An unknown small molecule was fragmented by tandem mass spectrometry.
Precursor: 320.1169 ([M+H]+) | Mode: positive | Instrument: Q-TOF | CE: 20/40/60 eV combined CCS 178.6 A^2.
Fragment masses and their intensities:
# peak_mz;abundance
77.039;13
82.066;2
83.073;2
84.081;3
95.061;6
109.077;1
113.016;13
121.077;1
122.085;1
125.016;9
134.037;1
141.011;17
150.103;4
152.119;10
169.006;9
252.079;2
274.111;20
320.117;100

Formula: C16H18ClN3O2
Resolved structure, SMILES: O=C(O)C(c1cccc(Cl)c1)N1CCC(c2cn[nH]c2)CC1
